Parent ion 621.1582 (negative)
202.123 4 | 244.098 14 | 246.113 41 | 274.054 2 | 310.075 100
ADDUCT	[2M-H]-
FORMULA	C14H17NO5S
PRECURSOR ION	C28H33N2O10S2-
GROUPS	carboxylic acid; amide; sulfone; benzene ring
SMILES	O=C(O)c1cccc(CCNC(=O)C2CCS(=O)(=O)C2)c1
INSTRUMENT	Bruker timsTOF Pro 2
COLLISION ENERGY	40 eV
CCS	251.2
